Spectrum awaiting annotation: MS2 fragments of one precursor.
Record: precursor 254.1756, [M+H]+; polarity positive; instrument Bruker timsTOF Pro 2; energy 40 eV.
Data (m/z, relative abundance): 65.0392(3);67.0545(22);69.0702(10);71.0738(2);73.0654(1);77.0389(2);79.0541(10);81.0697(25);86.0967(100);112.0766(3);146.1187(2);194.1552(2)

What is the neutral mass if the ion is [M+H]+? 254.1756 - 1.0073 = 253.1683 Da.
Within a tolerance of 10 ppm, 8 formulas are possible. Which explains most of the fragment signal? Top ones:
C14H23NO3 +2.1 ppm, 100%
C8H24N5O2P +6.2 ppm, 65%
C12H20FN5 -7.7 ppm, 97%
C7H20FN7O2 +8.2 ppm, 66%
C12H20FN5 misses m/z 112.0766; C14H23NO3 gets it as C6H10NO+.
Most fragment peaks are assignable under C14H23NO3, so it is kept (+2.1 ppm, RDBE 4).
Reading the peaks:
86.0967 C5H12N+, loss of C9H12O3
81.0697 C6H9+, loss of C8H15NO3
79.0541 C6H7+, loss of C8H17NO3
69.0702 C5H9+, loss of C9H15NO3
67.0545 C5H7+, loss of C9H17NO3
For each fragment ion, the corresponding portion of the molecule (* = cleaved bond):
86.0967 *NC(*)C(C)(C)C
81.0697 *CC1C=CCC1
79.0541 *CC1C=CCC1
69.0702 *C1C=CCC1
The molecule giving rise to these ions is CC(C)(C)C(NC(=O)CC1C=CCC1)C(=O)OC (C14H23NO3).
